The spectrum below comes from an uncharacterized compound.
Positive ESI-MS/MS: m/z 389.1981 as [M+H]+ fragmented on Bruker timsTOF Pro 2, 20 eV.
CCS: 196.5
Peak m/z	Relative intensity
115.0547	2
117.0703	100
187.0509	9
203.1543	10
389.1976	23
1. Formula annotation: C23H24N4O2
2. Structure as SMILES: O=C(Cn1c(=O)cnc2ccccc21)N1CCN(CC=Cc2ccccc2)CC1
